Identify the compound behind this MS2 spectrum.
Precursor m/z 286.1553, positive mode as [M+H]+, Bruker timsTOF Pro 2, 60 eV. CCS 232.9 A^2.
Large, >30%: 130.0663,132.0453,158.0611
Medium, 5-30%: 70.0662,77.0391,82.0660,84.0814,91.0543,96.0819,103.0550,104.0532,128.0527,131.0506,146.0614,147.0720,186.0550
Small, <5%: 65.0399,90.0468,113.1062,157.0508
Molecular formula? C16H19N3O2
Structure, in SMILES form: NC1CCCN(C(=O)Cn2ccc(=O)c3ccccc32)C1
